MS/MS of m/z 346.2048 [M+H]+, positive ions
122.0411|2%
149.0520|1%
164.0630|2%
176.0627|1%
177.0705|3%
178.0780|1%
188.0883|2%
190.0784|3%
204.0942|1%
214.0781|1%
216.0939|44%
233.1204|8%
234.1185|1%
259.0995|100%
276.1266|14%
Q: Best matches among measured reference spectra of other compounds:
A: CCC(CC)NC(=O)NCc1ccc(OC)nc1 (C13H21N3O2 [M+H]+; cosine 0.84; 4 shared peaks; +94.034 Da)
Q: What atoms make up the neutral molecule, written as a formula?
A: C18H24FN5O
Q: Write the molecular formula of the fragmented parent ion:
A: C18H25FN5O+
Q: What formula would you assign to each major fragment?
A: 276.1266 C13H15FN5O+; 259.0995 C13H12FN4O+; 216.0939 C12H11FN3+
Q: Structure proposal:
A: CCC(C)(C)NC(=O)NC1CCc2nnc(-c3ccc(F)cc3)n2C1
Q: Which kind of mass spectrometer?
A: Bruker timsTOF Pro 2
Q: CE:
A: 40 eV
Q: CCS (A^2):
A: 183.7
